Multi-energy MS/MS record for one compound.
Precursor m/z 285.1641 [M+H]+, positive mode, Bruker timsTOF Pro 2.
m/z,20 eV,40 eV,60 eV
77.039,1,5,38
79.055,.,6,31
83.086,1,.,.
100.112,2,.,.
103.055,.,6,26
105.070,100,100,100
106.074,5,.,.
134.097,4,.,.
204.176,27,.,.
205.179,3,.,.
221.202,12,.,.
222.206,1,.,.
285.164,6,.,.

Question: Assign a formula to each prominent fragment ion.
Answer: 105.070 C8H9+; 103.055 C8H7+; 79.055 C6H7+; 77.039 C6H5+
Question: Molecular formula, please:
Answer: C14H24N2O2S
Question: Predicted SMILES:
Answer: Cc1ccccc1CS(=O)(=O)NC(CN)CC(C)C
